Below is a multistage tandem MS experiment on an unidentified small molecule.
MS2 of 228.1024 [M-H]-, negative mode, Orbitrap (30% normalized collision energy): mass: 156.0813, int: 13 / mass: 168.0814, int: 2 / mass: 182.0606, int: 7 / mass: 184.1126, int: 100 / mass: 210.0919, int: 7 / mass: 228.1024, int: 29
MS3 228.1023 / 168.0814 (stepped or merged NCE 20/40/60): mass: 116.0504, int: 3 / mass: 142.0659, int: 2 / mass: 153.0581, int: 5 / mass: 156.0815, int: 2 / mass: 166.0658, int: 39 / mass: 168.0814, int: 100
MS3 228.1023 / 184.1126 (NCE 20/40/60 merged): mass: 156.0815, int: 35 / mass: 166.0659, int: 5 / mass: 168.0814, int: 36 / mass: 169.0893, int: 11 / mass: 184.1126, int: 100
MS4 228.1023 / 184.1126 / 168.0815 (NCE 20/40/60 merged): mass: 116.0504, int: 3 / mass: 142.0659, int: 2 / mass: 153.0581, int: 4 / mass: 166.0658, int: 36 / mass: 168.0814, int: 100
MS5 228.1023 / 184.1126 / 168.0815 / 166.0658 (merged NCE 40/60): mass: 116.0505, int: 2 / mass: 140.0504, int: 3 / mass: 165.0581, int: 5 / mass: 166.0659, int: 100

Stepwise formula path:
C14H14NO2-, minus C2H4O2 gives C12H10N-
C14H14NO2-, minus CO2 gives C13H14N-, minus CH4 gives C12H10N-, minus H2 gives C12H8N-
formula: C14H15NO2
smiles: O=C(O)CC1CCCc2c1[nH]c1ccccc21
